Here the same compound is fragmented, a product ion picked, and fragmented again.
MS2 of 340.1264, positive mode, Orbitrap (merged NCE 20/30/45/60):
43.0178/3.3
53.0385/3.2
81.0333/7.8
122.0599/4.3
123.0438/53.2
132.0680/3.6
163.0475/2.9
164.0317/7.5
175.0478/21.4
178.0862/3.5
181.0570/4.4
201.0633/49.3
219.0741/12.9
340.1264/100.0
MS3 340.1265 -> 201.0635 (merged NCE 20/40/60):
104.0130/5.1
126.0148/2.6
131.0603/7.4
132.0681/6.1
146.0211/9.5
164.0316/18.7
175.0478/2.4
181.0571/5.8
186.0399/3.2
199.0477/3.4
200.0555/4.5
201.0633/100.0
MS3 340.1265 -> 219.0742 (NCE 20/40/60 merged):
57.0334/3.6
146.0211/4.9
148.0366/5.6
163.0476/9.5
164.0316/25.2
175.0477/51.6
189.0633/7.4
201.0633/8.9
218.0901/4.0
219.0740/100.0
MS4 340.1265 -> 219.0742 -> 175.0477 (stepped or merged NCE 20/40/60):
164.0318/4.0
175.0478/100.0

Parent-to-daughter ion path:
C16H17F3N3O2+ -(C7H9NO2)-> C9H8F3N2+
adduct	[M+H]+
formula	C16H16F3N3O2
smiles	Cc1cc(C(=O)NC2CN(c3cc(C(F)(F)F)ccn3)C2)c(C)o1
